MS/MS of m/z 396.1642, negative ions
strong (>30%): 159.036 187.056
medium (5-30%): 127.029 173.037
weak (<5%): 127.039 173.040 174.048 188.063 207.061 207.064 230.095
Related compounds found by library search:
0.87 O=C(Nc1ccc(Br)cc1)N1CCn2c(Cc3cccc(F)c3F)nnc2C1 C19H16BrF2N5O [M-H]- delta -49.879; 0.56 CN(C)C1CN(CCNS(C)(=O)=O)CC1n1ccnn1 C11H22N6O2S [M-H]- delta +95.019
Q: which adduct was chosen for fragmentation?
[M-H]-
Neutral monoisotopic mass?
397.1714
Possible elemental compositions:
C21H21F2N5O (+0.2 ppm), C15H23N7O6 (+1.2 ppm), C18H34Cl2NO2P (+2.7 ppm), C15H24ClN9O2 (-6.7 ppm); 92 CHNOPSFCl formulas within 10 ppm
What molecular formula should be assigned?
C21H21F2N5O
Fragment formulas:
159.036 C9H4FN2-
Inferred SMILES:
O=C(NCCc1ccccc1)N1CCn2c(Cc3cccc(F)c3F)nnc2C1
Which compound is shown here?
3-[(2,3-difluorophenyl)methyl]-N-(2-phenylethyl)-5H,6H,7H,8H-[1,2,4]triazolo[4,3-a]pyrazine-7-carboxamide
Which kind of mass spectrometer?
Bruker timsTOF Pro 2
Which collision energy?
60 eV
Collision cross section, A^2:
194.2
